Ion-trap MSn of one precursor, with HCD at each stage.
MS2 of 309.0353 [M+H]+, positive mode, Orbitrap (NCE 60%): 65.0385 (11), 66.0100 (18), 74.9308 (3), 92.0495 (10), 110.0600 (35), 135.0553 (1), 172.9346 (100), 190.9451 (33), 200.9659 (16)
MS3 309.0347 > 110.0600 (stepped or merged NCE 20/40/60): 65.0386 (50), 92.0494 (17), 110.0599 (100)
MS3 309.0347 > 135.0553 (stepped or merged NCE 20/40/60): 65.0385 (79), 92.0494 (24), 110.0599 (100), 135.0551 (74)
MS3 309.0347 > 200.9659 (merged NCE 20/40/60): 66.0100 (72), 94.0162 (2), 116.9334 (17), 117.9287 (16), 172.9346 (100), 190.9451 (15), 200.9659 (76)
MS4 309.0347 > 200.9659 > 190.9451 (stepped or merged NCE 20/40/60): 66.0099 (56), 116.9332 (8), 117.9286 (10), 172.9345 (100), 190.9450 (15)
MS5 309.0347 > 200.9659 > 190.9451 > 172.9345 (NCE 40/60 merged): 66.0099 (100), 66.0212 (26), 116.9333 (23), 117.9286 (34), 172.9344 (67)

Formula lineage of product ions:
C12H14BrN4O+ -(C5H7BrN2)-> C7H7N2O+
C12H14BrN4O+ -(C6H8N2)-> C6H6BrN2O+
What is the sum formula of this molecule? C12H13BrN4O. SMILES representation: CCn1ncc(Br)c1C(=O)NCc1ccccn1.
